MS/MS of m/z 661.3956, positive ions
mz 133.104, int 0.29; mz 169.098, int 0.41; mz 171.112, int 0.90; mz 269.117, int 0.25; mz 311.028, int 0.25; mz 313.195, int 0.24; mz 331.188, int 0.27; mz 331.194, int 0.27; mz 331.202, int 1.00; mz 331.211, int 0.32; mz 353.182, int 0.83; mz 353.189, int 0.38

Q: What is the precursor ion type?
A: [2M+H]+
Q: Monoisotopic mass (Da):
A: 330.1943
Q: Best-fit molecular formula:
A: C19H26N2O3
Q: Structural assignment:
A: Cc1cc(C)c(CC(=O)N2CCC(CN3CCOC3=O)C2)c(C)c1
Q: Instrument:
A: Bruker timsTOF Pro 2
Q: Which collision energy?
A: 60 eV
Q: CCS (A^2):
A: 243.7
